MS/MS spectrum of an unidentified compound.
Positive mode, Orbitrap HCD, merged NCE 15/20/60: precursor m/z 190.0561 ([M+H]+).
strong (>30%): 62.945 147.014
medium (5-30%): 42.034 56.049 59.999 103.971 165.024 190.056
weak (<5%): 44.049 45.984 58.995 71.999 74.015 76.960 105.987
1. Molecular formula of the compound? C6H12N3PS
2. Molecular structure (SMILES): S=P(N1CC1)(N1CC1)N1CC1
3. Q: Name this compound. thiotepa
